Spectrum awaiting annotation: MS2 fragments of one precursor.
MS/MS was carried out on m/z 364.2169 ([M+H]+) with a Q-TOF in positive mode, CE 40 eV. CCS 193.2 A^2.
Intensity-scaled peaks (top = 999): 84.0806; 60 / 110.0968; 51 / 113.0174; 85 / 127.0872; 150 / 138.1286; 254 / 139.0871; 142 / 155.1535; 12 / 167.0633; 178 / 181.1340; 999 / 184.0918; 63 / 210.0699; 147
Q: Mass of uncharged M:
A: 363.2093
Q: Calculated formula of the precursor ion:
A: C18H30N5OS+
Q: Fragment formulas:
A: 210.0699 C9H12N3OS+, 184.0918 C8H14N3S+, 181.1340 C10H17N2O+, 167.0633 C8H11N2S+, 139.0871 C7H11N2O+, 138.1286 C9H16N+, 127.0872 C6H11N2O+, 113.0174 C4H5N2S+
Q: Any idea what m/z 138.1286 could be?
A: C9H16N+
Q: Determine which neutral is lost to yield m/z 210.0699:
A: C9H18N2
Q: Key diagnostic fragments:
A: 84.0806 = tetrahydropyridinium (piperidine type)
Q: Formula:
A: C18H29N5OS
Q: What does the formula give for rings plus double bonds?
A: 7
Q: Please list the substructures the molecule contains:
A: tertiary amine, aniline nitrogen, urea, piperidine, thiazole
Q: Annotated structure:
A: O=C(NC1CCN(c2nccs2)CC1)NC1CCN(C2CCC2)CC1
